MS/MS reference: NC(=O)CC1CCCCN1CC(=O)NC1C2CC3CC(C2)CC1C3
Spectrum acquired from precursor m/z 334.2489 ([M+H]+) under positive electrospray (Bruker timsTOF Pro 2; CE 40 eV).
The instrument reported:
|mz|Relative (%)|
|---:|---:|
|96.0814|15|
|135.1173|40|
|155.1185|6|
|275.2128|100|
Collision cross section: 189.4
